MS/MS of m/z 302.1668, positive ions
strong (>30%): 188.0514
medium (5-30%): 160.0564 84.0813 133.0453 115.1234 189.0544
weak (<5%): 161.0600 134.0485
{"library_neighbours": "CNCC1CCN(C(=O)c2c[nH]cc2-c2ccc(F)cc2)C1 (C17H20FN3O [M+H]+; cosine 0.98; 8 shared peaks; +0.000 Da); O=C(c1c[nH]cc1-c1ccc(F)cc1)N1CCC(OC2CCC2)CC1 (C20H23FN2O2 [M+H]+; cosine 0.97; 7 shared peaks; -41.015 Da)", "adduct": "[M+H]+", "neutral_mass": "301.1590", "formula": "C17H20FN3O", "precursor_ion": "C17H21FN3O+", "diagnostic_ions": "84.0813 = tetrahydropyridinium (piperidine type)", "smiles": "CNC1CCN(C(=O)c2c[nH]cc2-c2ccc(F)cc2)CC1", "instrument": "Bruker timsTOF Pro 2", "collision_energy": "40 eV", "ccs": "163.6"}
